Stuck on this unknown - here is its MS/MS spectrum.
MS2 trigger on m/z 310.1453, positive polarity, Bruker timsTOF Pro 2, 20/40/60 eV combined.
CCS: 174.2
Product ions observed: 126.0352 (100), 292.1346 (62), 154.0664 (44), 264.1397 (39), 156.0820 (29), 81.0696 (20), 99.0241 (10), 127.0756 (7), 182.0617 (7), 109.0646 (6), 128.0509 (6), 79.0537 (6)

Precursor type [M+H]+; M(neutral) = 310.1453 - 1.0073 = 309.1380 Da.
Taking C16H20FNO4 from the 31 candidates at 10 ppm (+1.3 ppm error, RDBE 7).
What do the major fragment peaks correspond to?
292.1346 C16H19FNO3+, loss of water (H2O)
264.1397 C15H19FNO2+, loss of formic acid (or H2O + CO) (CH2O2)
182.0617 C9H9FNO2+, loss of C7H12O2
156.0820 C8H11FNO+, loss of C8H10O3
154.0664 C8H9FNO+, loss of C8H12O3
127.0756 C7H11O2+, loss of C9H10FNO2
126.0352 C6H5FNO+, loss of C10H16O3
109.0646 C7H9O+, loss of C9H12FNO3
81.0696 C6H9+, loss of C10H12FNO4
Which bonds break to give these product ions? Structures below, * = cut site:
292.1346 *C(=O)C1CCCC(C(=O)Nc2ccc(OCC)cc2F)C1
264.1397 *C1CCCC(C(=O)Nc2ccc(OCC)cc2F)C1
182.0617 *C(=O)Nc1ccc(OCC)cc1F
156.0820 *Nc1ccc(OCC)cc1F
Taken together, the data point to Fc1cc(OCC)ccc1NC(=O)C1CCCC(C(=O)O)C1 (C16H20FNO4).
